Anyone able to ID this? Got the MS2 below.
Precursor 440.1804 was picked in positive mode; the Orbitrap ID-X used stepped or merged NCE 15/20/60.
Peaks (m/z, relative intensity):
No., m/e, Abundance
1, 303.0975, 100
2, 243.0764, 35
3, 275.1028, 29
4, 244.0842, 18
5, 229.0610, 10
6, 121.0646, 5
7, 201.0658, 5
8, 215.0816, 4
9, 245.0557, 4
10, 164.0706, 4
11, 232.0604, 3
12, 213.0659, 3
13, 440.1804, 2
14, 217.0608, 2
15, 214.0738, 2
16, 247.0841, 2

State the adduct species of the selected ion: [M+H]+
State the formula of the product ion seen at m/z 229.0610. C12H9N2O3+
Fragment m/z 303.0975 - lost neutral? C8H11NO
Chemical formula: C23H25N3O6
Any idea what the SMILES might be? c1ccc(CNC(=O)Cn2nc(-c3cc(OC)c(OC)c(OC)c3)ccc2=O)cc1OC
